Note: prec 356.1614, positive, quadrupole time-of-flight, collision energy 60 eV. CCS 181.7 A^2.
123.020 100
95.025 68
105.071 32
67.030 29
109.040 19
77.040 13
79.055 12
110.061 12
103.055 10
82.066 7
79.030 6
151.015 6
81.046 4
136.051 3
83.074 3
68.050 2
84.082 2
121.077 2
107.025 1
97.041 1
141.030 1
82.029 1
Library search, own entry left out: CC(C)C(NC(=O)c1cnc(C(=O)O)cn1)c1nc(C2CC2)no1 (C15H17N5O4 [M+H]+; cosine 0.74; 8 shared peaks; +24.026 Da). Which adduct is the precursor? [M+H]+. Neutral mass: 355.1532. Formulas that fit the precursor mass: C15H28F2NO2PS (-1.5 ppm), C11H23ClFN7O3 (+1.8 ppm), C19H21N3O4 (+2.6 ppm); 57 CHNOPSFCl formulas within 10 ppm. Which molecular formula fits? C19H21N3O4. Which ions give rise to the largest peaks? 123.020 C5H3N2O2+, 110.061 C6H8NO+, 109.040 C5H5N2O+, 105.071 C8H9+, 103.055 C8H7+, 95.025 C4H3N2O+, 79.055 C6H7+, 77.040 C6H5+. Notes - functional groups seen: carboxylic acid; amide; benzene ring; piperidine. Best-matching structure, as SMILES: O=C(O)c1cnc(C(=O)N2CCC(OCCc3ccccc3)CC2)cn1.
